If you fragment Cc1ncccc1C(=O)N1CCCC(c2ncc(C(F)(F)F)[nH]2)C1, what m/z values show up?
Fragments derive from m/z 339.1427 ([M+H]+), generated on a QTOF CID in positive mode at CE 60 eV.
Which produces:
[65.039; 10 "C5H5+" / 92.050; 100 "C6H6N+" / 120.045; 13 "C7H6NO+"]
Ion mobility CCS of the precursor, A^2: 168.7
